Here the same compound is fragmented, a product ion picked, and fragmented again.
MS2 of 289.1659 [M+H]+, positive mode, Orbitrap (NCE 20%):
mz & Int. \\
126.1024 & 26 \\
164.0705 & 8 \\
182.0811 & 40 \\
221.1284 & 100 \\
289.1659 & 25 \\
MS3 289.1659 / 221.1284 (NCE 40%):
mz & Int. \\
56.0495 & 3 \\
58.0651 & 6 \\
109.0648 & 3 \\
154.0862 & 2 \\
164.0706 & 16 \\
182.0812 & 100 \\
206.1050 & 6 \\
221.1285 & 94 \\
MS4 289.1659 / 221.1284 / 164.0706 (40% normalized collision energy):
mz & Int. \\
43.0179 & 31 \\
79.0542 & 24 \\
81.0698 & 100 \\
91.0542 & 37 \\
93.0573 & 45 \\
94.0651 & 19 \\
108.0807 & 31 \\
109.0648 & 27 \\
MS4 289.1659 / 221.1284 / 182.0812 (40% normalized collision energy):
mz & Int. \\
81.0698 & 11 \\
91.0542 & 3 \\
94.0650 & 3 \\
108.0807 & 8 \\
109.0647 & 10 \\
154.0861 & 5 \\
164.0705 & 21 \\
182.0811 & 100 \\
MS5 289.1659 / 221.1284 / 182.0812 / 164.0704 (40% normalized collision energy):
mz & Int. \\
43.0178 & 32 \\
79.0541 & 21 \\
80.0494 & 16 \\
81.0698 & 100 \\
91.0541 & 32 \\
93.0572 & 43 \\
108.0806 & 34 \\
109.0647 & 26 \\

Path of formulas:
C15H21N4O2+, minus C3H4N2 gives C12H17N2O2+, minus C3H7N gives C9H10NO2+
FORMULA	C15H20N4O2
SMILES	CCc1[nH]c(=O)c(C(=O)N(C)CCn2cccn2)cc1C
